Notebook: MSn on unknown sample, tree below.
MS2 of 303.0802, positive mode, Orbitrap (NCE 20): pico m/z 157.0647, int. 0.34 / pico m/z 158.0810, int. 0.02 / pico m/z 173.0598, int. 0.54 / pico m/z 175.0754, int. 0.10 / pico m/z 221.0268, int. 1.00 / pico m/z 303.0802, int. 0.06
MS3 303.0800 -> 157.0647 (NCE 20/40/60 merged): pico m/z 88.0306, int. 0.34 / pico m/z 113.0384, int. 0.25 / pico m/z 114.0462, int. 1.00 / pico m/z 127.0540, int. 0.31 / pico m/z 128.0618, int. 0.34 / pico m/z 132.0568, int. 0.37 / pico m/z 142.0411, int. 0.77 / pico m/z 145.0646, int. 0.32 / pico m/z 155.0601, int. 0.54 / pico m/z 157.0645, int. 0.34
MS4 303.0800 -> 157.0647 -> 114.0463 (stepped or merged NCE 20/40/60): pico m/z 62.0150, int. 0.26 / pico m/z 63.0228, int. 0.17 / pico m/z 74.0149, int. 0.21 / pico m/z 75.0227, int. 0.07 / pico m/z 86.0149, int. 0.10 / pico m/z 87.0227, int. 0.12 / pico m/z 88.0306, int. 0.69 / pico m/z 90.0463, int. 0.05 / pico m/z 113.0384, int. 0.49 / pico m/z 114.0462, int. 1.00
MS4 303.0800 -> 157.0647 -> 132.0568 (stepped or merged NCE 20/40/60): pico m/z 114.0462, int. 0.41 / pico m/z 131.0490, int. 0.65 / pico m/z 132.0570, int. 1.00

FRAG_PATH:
C15H15N2O3S+ -(C4H6N2O2S)-> C11H9O+ -(C2H3O)-> C9H6+
C15H15N2O3S+ -(C4H6N2O2S)-> C11H9O+ -(C2H)-> C9H8O+
1. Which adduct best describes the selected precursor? [M+H]+
2. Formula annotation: C15H14N2O3S
3. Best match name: 1-[(4-methoxynaphthyl)sulfonyl]-4-methylimidazole
4. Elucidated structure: COc1ccc(S(=O)(=O)n2cnc(C)c2)c2ccccc12
